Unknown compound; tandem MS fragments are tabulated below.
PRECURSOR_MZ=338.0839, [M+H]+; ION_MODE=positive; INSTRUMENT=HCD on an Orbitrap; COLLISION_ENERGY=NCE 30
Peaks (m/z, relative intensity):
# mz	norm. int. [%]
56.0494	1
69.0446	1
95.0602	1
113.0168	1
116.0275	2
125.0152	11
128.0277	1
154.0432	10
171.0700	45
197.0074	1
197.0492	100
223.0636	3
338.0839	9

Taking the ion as [M+H]+, the neutral mass is 338.0839 - 1.0073 = 337.0766 Da.
Taking C14H16ClN5OS from the 43 candidates at 5 ppm (+0.6 ppm error, RDBE 9).
What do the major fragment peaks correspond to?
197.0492 C7H9N4OS+, loss of C7H8ClN
171.0700 C6H11N4S+, loss of C8H6ClNO
154.0432 C6H8N3S+, loss of C8H9ClN2O
125.0152 C7H6Cl+, loss of C7H11N5OS; chlorobenzyl
Annotated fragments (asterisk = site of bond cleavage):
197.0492 *C(=O)NC1CN(c2nnc(C)s2)C1
171.0700 *NC1CN(c2nnc(C)s2)C1
154.0432 *C1CN(c2nnc(C)s2)C1
125.0152 *Cc1ccc(Cl)cc1
Spectrum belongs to 1-[(4-Chlorophenyl)methyl]-3-[1-(5-methyl-1,3,4-thiadiazol-2-yl)azetidin-3-yl]urea (C14H16ClN5OS); structure given as Cc1nnc(N2CC(NC(=O)NCc3ccc(Cl)cc3)C2)s1.
